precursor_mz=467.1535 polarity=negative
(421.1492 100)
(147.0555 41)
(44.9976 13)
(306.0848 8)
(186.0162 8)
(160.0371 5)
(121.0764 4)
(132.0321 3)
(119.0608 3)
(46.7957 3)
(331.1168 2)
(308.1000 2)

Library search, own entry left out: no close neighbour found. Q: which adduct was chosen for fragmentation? [M+HCOO]-. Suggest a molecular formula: C20H21F3N4O3. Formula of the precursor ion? C21H22F3N4O5-. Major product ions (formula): 147.0555 C8H7N2O-; 132.0321 C7H4N2O-; 121.0764 C7H9N2-; 119.0608 C7H7N2-. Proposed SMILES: O=C(Cn1nc(C(=O)N2CCOCC2)cc1C1CC1)Nc1cccc(C(F)(F)F)c1. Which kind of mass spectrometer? Orbitrap ID-X. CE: merged NCE 15/20/60.
